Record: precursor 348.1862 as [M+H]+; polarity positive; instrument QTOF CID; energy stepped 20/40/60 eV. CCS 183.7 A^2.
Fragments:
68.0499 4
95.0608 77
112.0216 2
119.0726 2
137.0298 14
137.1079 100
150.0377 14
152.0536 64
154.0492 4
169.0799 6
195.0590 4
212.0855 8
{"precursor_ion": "C17H26N5OS+", "fragments": "152.0536 C8H10NS+; 137.1079 C8H13N2+; 95.0608 C5H7N2+", "formula": "C17H25N5OS", "rdbe": "8", "groups": "urea; pyrazole; thiazole", "smiles": "Cc1csc(C(NC(=O)NC(C)c2cnn(C(C)C)c2)C2CC2)n1"}
